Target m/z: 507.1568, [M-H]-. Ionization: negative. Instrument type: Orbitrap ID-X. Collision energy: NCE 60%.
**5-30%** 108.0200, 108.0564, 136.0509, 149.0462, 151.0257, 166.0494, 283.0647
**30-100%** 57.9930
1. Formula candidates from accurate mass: C23H24N8O4S (-0.1 ppm), C23H29F5N2OS2 (-0.1 ppm), C28H24ClF3N4 (-0.2 ppm), C14H27ClF6N6O5 (+1.0 ppm), C25H33ClN2O3S2 (+3.9 ppm); 222 CHNOPSFCl formulas within 5 ppm
2. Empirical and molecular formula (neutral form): C23H24N8O4S
3. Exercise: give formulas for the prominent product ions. 283.0647 C14H11N4OS-, 149.0462 C6H5N4O-, 108.0564 C5H6N3-, 108.0200 C4H2N3O-, 57.9930 CNO2-
4. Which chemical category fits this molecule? Diazines / Pyrimidines and pyrimidine derivatives
5. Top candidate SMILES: COc1ccc(-c2nc(N3CCOCC3)c3sc(CN(C)c4ncc(C(=O)NO)cn4)cc3n2)cn1
